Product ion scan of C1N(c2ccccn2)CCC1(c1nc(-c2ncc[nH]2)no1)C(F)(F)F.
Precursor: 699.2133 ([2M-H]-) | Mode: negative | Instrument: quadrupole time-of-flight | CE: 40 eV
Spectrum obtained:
349.103	100% C15H12F3N6O-
243.050	53% C9H6F3N4O-
223.044	35% C9H5F2N4O-
203.038	5% C9H4FN4O-
Collision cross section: 229.0
